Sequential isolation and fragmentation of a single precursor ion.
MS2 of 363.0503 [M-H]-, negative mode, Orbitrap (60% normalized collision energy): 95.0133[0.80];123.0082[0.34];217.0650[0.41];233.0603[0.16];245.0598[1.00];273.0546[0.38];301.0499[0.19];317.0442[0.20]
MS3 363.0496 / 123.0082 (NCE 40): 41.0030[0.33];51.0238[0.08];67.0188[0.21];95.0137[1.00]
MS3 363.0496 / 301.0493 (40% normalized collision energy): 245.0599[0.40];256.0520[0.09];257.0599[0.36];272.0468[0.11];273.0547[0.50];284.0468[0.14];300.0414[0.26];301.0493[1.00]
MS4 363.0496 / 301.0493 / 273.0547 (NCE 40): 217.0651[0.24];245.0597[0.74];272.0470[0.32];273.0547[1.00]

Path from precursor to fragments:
C20H11O7-, minus C14H8O4 gives C6H3O3-
C20H11O7-, minus CH2O3 gives C19H9O4-, minus CO gives C18H9O3-
formula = C20H12O7
smiles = Oc1ccc2c(c1O)Oc1c(ccc(O)c1O)C21OC(=O)c2ccccc21
name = Gallein
